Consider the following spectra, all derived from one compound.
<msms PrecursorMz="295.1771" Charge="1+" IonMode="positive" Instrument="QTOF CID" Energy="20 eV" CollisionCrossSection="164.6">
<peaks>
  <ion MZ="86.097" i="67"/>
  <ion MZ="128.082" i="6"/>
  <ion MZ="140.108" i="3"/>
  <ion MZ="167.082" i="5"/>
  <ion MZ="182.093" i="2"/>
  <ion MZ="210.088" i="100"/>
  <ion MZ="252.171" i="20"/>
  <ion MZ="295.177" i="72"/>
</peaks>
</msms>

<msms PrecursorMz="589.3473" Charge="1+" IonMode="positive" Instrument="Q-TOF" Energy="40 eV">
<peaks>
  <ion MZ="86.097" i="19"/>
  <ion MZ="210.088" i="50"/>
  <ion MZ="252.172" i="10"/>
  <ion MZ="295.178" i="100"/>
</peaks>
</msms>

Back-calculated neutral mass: 294.1698 from 295.1771 as [M+H]+; 294.1700 from 589.3473 as [2M+H]+.
Formula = C14H22N4O3
Fragments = from the [M+H]+ precursor, 252.171 C13H22N3O2+; 210.088 C9H12N3O3+; 167.082 C8H11N2O2+; 128.082 C5H10N3O+; 86.097 C5H12N+
Smiles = O=C1CC(C(=O)N(C)CCc2ncon2)CN1CC(C)C
